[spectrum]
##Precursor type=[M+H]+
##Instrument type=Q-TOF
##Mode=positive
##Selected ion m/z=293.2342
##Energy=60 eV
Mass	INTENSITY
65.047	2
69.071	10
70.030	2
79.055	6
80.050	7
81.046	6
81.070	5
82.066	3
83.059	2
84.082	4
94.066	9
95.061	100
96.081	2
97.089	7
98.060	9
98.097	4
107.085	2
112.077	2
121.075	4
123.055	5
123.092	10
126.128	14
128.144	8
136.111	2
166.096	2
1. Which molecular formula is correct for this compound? C16H28N4O
2. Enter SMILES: Cc1[nH]ncc1CCCNC(=O)N1CC(C)CCCC1C
3. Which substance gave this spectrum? 2,6-dimethyl-N-[3-(5-methyl-1H-pyrazol-4-yl)propyl]azepane-1-carboxamide
